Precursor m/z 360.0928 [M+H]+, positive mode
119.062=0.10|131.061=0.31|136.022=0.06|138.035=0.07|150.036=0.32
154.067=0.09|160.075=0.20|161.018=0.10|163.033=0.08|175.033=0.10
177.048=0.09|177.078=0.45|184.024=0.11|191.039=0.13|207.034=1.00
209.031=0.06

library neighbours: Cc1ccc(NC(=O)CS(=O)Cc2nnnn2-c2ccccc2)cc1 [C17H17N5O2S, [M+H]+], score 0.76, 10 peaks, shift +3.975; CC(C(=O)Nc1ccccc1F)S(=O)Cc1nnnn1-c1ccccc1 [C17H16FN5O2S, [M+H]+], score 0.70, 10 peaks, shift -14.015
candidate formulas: C10H14ClN9O4 (-0.6 ppm), C16H14FN5O2S (+0.8 ppm), C11H18FNO11 (-2.4 ppm), C12H22FNO6S2 (-4.8 ppm), C13H18FN5O2S2 (-8.6 ppm); 107 CHNOPSFCl formulas within 10 ppm
formula: C16H14FN5O2S
precursor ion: C16H15FN5O2S+
fragments: 184.024 C8H7FNOS+, 154.067 C8H9FNO+, 150.036 C8H5FNO+
groups: amide; benzene ring; aryl fluoride
smiles: n1nnc(CS(=O)CC(=O)Nc2cccc(F)c2)n1-c1ccccc1
instrument: Bruker timsTOF Pro 2
collision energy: 20 eV
ccs: 178.6
